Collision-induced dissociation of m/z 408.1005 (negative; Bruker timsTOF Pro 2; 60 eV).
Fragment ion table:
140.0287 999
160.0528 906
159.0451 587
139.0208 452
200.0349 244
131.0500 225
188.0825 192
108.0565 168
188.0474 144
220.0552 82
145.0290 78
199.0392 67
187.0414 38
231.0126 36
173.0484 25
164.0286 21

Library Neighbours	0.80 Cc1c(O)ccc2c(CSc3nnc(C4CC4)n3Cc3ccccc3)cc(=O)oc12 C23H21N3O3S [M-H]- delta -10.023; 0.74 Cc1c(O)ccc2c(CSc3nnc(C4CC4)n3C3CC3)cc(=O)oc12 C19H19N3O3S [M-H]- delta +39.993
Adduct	[M-H]-
Candidate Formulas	C21H19N3O4S (-4.5 ppm), C11H23ClF3N7S2 (-4.7 ppm), C15H27Cl2F2NO3S (+5.1 ppm); 189 CHNOPSFCl formulas within 10 ppm
Formula	C21H19N3O4S
Fragments	220.0552 C10H10N3OS-; 188.0825 C10H10N3O-; 187.0414 C11H7O3-; 160.0528 C8H6N3O-; 159.0451 C10H7O2-; 140.0287 C5H6N3S-; 131.0500 C9H7O-; 108.0565 C5H6N3-
Rdbe	14
Smiles	c1(O)ccc2c(CSc3nnc(C4CC4)n3Cc3ccco3)cc(=O)oc2c1C
